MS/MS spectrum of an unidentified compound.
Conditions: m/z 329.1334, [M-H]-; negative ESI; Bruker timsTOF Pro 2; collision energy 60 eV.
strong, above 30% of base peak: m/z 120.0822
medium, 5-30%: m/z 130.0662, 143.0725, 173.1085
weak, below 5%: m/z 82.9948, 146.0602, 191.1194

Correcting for [M-H]-, the parent compound comes out at 329.1334 + 1.0073 = 330.1407 Da.
Formula: C18H22N2O2S, +1.4 ppm, RDBE 9 (one of 57 candidates at 10 ppm).
Fragment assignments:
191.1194 C11H15N2O-, loss of C7H6OS
173.1085 C11H13N2-, loss of C7H8O2S
143.0725 C10H9N-, loss of C8H12NO2S
130.0662 C9H8N-, loss of C9H13NO2S
120.0822 C8H10N-, loss of C10H11NO2S
Fragment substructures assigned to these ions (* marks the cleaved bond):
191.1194 *N(C)CC(=O)Nc1c(C)cccc1C
120.0822 *Nc1c(C)cccc1C
Output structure Cc1cccc(C)c1NC(=O)CN(C)C(=O)CCc1cccs1, formula C18H22N2O2S.
